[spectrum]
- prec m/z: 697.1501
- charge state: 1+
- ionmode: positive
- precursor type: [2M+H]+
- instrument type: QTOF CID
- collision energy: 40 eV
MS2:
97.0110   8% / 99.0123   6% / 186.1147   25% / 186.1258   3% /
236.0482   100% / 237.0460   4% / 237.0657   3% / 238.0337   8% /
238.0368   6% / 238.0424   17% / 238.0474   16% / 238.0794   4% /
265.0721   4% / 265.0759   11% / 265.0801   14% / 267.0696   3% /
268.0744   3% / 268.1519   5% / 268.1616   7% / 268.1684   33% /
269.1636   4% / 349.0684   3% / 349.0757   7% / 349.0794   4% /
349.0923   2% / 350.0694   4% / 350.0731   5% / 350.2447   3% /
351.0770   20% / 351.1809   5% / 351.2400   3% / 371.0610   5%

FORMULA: C17H17ClN2O2S
SMILES: CC1CC1C(=O)Nc1ccc(Cl)c(C(=O)NCc2cccs2)c1
